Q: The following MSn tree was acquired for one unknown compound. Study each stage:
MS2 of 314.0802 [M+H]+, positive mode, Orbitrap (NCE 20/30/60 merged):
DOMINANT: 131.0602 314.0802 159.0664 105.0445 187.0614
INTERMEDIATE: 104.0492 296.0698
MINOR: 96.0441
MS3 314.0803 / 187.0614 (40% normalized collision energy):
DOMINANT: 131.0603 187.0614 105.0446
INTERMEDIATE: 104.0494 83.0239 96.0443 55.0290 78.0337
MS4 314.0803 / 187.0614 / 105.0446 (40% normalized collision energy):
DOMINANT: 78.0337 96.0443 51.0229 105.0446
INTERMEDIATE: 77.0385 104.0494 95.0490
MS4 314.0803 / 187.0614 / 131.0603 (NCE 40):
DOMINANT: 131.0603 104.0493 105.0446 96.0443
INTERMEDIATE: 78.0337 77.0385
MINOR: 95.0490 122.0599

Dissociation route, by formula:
C15H13ClN5O+, minus C6H6ClN gives C9H7N4O+, minus CN2O gives C8H7N2+
formula: C15H12ClN5O
smiles: O=C(Cc1nc(-c2ccccn2)n[nH]1)Nc1ccc(Cl)cc1
